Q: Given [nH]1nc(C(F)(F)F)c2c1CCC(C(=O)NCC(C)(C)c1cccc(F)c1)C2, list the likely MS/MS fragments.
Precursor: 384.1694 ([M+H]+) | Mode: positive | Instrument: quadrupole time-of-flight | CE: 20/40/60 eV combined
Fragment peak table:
1) 109.0453,83 = C7H6F+
2) 146.0718,29 = C8H8N3+
3) 168.1189,22
4) 169.0578,49
5) 189.0641,67
6) 344.1580,41 = C19H20F2N3O+
7) 364.1636,28 = C19H21F3N3O+
8) 384.1702,100 = C19H22F4N3O+
CCS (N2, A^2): 180.6
